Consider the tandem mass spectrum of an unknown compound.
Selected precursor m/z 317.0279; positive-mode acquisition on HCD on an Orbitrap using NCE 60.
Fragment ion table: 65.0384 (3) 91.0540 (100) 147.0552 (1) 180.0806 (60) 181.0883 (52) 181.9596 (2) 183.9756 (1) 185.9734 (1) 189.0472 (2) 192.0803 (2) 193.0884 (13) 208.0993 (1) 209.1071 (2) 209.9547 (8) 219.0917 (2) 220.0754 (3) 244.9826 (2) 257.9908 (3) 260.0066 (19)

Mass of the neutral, [M+H]+ basis: 317.0279 - 1.0073 = 316.0206 Da
Allowing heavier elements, C15H13BrN2O fits at -1.6 ppm (RDBE 10).
Consistent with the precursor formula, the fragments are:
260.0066 C13H11BrN+, loss of C2H3NO
193.0884 C14H11N+, loss of CH3BrNO
181.0883 C13H11N+, loss of C2H3BrNO
180.0806 C13H10N+, loss of C2H4BrNO
91.0540 C7H7+, loss of C8H7BrN2O; benzyl/tropylium
Into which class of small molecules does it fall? Carboxylic acids and derivatives / Amino acids, peptides, and analogues
Formula C15H13BrN2O - structure O=C1CNC(c2ccccc2)c2cc(Br)ccc2N1.
